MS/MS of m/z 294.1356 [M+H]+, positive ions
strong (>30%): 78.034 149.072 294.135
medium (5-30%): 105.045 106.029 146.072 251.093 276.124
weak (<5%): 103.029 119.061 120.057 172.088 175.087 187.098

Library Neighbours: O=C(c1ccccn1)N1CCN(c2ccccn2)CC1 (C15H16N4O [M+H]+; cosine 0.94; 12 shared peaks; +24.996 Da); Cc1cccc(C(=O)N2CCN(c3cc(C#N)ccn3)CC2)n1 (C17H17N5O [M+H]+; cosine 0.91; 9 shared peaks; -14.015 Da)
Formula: C16H15N5O
Precursor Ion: C16H16N5O+
Fragments: 276.124 C16H14N5+; 251.093 C14H11N4O+; 149.072 C8H9N2O+; 146.072 C8H8N3+; 106.029 C6H4NO+; 105.045 C6H5N2+; 103.029 C6H3N2+; 78.034 C5H4N+
Smiles: c1c(C#N)ccnc1N1CCN(C(=O)c2ccccn2)CC1
Instrument: Bruker timsTOF Pro 2
Collision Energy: stepped 20/40/60 eV
Ccs: 164.8
